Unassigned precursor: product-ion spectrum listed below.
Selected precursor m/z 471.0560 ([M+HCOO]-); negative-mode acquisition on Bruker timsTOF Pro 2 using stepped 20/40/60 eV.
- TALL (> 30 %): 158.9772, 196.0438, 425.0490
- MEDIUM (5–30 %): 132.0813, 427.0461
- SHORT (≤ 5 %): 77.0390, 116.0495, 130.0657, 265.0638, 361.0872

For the [M+HCOO]- case the neutral comes to 471.0560 - 44.9982 = 426.0578 Da.
321 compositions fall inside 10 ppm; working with C19H20Cl2N2O3S (+1.5 ppm; RDBE 10).
Major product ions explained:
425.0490 C19H19Cl2N2O3S-, loss of formic acid from the adduct (CH2O2)
361.0872 C19H19Cl2N2O-, loss of CH2O4S
196.0438 C9H10NO2S-, loss of C11H11Cl2NO3
158.9772 C7H5Cl2-, loss of C13H16N2O5S
132.0813 C9H10N-, loss of C11H11Cl2NO5S
130.0657 C9H8N-, loss of C11H13Cl2NO5S
Fragmentation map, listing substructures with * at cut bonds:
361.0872 *CCN(Cc1ccccc1*)C(=O)NC(C)Cc1c(Cl)cccc1Cl
196.0438 *N1CCS(=O)(=O)c2ccccc2C1
158.9772 *Cc1c(Cl)cccc1Cl
Spectrum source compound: CC(Cc1c(Cl)cccc1Cl)NC(=O)N1CCS(=O)(=O)c2ccccc2C1, C19H20Cl2N2O3S.
Spatial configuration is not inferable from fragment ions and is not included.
